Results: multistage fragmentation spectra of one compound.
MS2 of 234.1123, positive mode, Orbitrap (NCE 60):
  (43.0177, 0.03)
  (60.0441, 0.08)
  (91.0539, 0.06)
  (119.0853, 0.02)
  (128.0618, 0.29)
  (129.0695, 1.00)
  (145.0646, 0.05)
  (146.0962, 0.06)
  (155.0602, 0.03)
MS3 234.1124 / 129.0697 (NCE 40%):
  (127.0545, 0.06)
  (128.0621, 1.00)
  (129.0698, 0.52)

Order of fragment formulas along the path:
C13H16NO3+, minus C3H7NO3 gives C10H9+
- Adduct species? [M+H]+
- Formula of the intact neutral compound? C13H15NO3
- Output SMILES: CC(=O)NC1(C(=O)O)CCCc2ccccc21
